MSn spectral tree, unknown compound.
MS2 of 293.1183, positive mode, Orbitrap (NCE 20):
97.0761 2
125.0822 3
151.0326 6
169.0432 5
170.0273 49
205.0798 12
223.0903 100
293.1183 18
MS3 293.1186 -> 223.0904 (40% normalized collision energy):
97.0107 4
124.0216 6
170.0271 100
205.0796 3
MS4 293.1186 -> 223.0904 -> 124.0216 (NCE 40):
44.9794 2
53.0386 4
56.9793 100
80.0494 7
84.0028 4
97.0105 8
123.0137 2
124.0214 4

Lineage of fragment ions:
C12H17N6OS+ -(CH2N4)-> C11H15N2OS+ -(C5H9NO)-> C6H6NS+
ADDUCT: [M+H]+
FORMULA: C12H16N6OS
SMILES: CC(C)C(NC(=O)c1csc(C2CC2)n1)c1nn[nH]n1
